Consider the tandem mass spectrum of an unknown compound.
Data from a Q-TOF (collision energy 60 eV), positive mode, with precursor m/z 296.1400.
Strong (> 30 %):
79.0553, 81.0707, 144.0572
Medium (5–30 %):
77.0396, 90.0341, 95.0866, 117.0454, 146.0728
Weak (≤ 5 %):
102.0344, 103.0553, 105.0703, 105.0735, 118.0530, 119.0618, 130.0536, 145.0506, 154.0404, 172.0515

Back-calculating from [M+H]+, 296.1400 - 1.0073 yields a neutral mass of 295.1327 Da.
22 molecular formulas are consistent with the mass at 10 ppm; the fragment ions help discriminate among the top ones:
C10H17N9S -0.1 ppm, 99%
C17H17N3O2 +2.2 ppm, 99%
C12H18ClN7 +5.1 ppm, 99%
C10H14FN9O +7.4 ppm, 99%
C10H17N9S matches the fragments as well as C17H17N3O2; still, the formula is C17H17N3O2 (+2.2 ppm, RDBE 11).
What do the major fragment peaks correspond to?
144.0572 C8H6N3+, loss of C9H12O2
117.0454 C7H5N2+, loss of C10H13NO2
95.0866 C7H11+, loss of C10H7N3O2
81.0707 C6H9+, loss of C11H9N3O2
79.0553 C6H7+, loss of C11H11N3O2
Confirmed: N#Cc1ccc2c(c1)N(C(=O)CC1CCC3CC13)CC(=O)N2 (C17H17N3O2).
